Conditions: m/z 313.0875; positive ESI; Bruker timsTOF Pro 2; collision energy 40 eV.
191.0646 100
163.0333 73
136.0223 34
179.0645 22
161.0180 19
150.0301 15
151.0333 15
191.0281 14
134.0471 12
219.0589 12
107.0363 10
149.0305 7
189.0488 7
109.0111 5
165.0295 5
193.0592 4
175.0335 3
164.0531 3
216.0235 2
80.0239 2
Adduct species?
[M+H]+
Anyone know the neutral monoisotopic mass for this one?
312.0793
Which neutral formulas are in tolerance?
C14H12N6OS (+2.9 ppm), C16H18F2S2 (-5.0 ppm), C8H15Cl2FN8 (+6.9 ppm), C18H14ClFN2 (-8.8 ppm), C16H21ClS2 (+9.3 ppm); 69 CHNOPSFCl formulas within 10 ppm
State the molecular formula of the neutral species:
C14H12N6OS
Assign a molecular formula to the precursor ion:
C14H13N6OS+
Assign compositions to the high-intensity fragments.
191.0646 C10H11N2S+, 179.0645 C9H11N2S+, 163.0333 C8H7N2S+, 161.0180 C8H5N2S+, 136.0223 C7H6NS+
Identify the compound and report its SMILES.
n1(CC(=O)N(CC)c2nc3ccccc3s2)cnc(C#N)n1
